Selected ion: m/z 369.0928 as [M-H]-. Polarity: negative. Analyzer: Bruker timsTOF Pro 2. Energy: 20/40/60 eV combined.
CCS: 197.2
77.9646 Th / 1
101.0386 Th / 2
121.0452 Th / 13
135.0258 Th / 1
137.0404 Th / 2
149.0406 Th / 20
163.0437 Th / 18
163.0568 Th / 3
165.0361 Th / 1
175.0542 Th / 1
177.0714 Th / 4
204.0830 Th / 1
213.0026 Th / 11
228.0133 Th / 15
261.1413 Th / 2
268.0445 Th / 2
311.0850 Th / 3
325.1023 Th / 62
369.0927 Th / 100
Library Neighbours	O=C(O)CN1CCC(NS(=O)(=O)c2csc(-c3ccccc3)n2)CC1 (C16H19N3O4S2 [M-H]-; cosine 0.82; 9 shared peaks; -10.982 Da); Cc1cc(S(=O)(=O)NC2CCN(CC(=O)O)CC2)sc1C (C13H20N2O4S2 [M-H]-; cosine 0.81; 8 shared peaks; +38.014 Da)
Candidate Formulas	C16H19FN2O5S (+0.6 ppm), C19H18N2O4S (+3.6 ppm), C11H23Cl2F3N4S (+7.6 ppm); 142 CHNOPSFCl formulas within 10 ppm
Formula	C16H19FN2O5S
Neutral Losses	CO2 (carbon dioxide) to 325.1023
Groups	carboxylic acid; tertiary amine; sulfonamide; benzene ring; piperidine; furan; aryl fluoride
Smiles	C(C(=O)O)N1CCC(NS(=O)(=O)c2oc3ccc(F)cc3c2C)CC1
